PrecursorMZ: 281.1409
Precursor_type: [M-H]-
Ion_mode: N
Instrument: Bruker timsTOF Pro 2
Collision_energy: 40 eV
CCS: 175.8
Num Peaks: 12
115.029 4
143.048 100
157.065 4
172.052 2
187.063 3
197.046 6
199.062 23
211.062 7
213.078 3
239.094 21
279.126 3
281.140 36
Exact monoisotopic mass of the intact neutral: 282.1481
Fragment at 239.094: C13H11N4O-
Which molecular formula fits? C16H18N4O
Identify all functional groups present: amide, benzene ring, pyrrolidine
Structure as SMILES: O=C(c1cccc(-c2ncn[nH]2)c1)N1CCCC1C1CC1
Exam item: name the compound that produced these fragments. 5-[3-(2-cyclopropylpyrrolidine-1-carbonyl)phenyl]-1H-1,2,4-triazole
